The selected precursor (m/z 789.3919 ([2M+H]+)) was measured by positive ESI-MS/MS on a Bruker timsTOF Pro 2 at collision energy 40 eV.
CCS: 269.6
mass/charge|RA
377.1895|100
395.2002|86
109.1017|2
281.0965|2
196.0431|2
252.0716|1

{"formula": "C20H30N2O4S", "precursor_ion": "C40H61N4O8S2+", "fragments": "395.2002 C20H31N2O4S+, 377.1895 C20H29N2O3S+", "smiles": "c1cc(S(=O)(=O)NC2CC2)ccc1CCC(=O)NCC1(CO)CCCCC1"}
